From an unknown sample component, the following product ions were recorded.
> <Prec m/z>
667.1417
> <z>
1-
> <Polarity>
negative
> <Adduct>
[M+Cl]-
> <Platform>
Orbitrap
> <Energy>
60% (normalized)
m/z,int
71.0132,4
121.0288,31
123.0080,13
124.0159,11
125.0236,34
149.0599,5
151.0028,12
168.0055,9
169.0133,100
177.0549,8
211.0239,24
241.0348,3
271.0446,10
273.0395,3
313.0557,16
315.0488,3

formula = C30H32O15
class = Prenol lipids
np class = Terpenoids; Monoterpenoids
groups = ester, phenol, alcohol, glycoside, benzene ring
smiles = C(=O)(OCC12C3OC4(O)CC(C)(O3)C1(OC1OC(COC(=O)c3cc(O)c(O)c(O)c3)C(O)C(O)C1O)CC42)c1ccccc1
name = galloylpaeoniflorin
main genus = Paeonia
